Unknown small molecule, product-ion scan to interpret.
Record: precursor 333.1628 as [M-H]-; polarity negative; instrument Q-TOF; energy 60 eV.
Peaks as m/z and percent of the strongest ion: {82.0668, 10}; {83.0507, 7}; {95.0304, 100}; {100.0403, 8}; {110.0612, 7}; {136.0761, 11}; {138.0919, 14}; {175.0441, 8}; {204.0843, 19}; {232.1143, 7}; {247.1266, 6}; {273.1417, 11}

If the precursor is [M-H]-, then M = 333.1628 + 1.0073 = 334.1701 Da.
40 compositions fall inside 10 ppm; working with C18H23FN2O3 (+2.4 ppm; RDBE 8).
Consistent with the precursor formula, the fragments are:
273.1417 C16H18FN2O-, loss of C2H4O2
204.0843 C12H11FNO-, loss of C6H11NO2
138.0919 C8H12NO-, loss of C10H10FNO2
136.0761 C8H10NO-, loss of C10H12FNO2
95.0304 C6H4F-, loss of C12H18N2O3
Our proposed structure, CC(=O)N1CC(O)CC1C(=O)NC1(c2ccc(F)cc2)CCCC1, matches the formula C18H23FN2O3.
